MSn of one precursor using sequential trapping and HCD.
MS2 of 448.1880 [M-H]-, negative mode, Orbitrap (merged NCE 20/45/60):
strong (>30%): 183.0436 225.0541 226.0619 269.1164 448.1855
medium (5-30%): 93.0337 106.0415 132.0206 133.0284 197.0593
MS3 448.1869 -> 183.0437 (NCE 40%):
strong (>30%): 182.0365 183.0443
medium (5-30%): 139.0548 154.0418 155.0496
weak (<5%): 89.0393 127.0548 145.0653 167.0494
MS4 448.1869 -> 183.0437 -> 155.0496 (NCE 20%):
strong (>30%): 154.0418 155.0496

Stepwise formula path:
C25H26N3O5- -(C15H21O4)-> C10H5N3O- -(CO)-> C9H5N3-
FORMULA: C25H27N3O5
SMILES: CCCOc1ccc(C(O)=C2C(=O)C(=O)N(CCCn3ccnc3)C2c2ccc(C)o2)cc1
